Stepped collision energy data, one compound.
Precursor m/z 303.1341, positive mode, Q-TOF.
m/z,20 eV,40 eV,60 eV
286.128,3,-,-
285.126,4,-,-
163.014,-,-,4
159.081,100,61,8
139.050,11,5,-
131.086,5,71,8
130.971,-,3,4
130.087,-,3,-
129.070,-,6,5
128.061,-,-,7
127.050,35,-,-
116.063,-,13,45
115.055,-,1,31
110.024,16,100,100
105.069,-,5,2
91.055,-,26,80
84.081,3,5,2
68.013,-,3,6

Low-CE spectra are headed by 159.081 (C11H11O+); high-CE spectra are headed by 110.024 (C5H4NO2+).
1. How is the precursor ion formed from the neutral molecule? [M+H]+
2. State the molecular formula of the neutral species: C16H18N2O4
3. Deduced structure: Cc1cccc(CC(CNC(=O)c2ncoc2C)C(=O)O)c1
